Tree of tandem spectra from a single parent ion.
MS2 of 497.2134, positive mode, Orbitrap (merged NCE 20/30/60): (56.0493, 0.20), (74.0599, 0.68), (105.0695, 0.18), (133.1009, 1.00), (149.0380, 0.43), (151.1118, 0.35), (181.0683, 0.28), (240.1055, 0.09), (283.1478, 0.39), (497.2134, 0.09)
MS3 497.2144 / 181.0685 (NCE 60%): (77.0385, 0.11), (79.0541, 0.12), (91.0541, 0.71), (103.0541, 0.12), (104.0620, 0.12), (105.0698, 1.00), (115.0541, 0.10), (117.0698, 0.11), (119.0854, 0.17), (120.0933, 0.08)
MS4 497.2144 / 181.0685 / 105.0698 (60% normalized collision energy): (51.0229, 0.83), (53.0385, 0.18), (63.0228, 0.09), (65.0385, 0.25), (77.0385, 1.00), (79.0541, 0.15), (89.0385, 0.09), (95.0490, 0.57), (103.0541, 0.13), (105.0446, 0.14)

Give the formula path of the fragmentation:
C24H37N2O5S2+, minus C14H24N2O4S gives C10H13OS+
ADDUCT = [M+H]+
FORMULA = C24H36N2O5S2
SMILES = Cc1cc(C)c(C)c(S(=O)(=O)NCCN(CCO)S(=O)(=O)c2c(C)c(C)cc(C)c2C)c1C
